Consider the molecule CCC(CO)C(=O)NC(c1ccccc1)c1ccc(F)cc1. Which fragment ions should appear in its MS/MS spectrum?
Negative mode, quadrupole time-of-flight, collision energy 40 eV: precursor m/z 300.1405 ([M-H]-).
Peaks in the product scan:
strong (>30%): 95.0299 [C6H4F-] 131.0359 [C8H5NO-]
medium (5-30%): 149.0265 183.0595 270.1309 [C17H17FNO-]
CCS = 194.4
